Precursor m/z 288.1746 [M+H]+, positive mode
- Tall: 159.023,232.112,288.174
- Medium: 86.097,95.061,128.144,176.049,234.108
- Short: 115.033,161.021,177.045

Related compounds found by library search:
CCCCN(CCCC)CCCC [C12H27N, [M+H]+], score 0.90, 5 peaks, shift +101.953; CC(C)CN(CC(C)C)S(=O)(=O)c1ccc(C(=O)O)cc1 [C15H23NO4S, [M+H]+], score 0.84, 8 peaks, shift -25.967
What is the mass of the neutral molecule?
287.1667
Possible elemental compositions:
C11H19F2N7 (+1.1 ppm), C13H25N3O2S (+2.0 ppm), C15H23F2NO2 (-8.2 ppm); 12 CHNOPSFCl formulas within 10 ppm
Molecular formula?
C13H25N3O2S
Assign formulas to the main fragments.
232.112 C9H18N3O2S+; 128.144 C8H18N+; 95.061 C5H7N2+; 86.097 C5H12N+
What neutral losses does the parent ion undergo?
C4H8 (butene) to 232.112
Structure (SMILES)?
CCn1cnc(S(=O)(=O)N(CC(C)C)CC(C)C)c1
Instrument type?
Bruker timsTOF Pro 2
Energy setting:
stepped 20/40/60 eV
Collision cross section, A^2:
170.6
